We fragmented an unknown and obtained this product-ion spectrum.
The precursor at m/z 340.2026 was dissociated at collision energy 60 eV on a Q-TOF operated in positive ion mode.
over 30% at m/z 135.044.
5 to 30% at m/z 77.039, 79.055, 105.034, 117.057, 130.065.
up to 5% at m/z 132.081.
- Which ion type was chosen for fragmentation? [M+H]+
- Write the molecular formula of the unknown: C20H25N3O2
- Functional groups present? tertiary amine, benzene ring, pyridine, pyrrolidine
- What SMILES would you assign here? CN(Cc1cccc2c1OCO2)CC1CCN(C)C1c1cccnc1
